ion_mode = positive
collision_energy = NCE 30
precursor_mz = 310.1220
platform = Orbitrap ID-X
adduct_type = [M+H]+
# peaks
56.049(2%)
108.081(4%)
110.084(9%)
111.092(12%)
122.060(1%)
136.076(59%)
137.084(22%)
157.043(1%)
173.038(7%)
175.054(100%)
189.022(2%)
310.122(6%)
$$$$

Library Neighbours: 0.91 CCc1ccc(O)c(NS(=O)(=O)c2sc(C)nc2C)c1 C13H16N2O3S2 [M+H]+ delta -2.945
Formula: C14H19N3O3S
Groups: phenol, aniline nitrogen, sulfonamide, benzene ring, pyrazole
Smiles: O=S(=O)(Nc1cc(CC)ccc1O)c1c(C)nn(C)c1C
